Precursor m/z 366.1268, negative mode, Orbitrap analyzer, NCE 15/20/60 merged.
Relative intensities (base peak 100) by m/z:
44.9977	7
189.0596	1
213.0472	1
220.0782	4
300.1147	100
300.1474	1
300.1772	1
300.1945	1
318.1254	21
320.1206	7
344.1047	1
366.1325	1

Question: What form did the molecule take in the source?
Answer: [M+HCOO]-
Question: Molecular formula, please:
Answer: C16H17F2N3O2
Question: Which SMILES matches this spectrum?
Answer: Cn1cc(NC(=O)C2(c3ccc(F)cc3F)CCOCC2)cn1
